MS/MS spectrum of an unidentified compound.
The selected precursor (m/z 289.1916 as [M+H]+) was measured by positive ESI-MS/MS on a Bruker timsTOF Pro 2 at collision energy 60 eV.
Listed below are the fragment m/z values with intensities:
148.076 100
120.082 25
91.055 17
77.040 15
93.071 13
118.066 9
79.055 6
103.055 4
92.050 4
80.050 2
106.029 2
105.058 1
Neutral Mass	288.1838
Precursor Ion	C17H25N2O2+
Fragments	148.076 C9H10NO+; 120.082 C8H10N+; 118.066 C8H8N+; 103.055 C8H7+; 93.071 C7H9+; 91.055 C7H7+; 79.055 C6H7+; 77.040 C6H5+
Formula	C17H24N2O2
Rdbe	7
Smiles	O=C(NCC12CCCC1OCC2)c1cc2c([nH]1)CCCC2
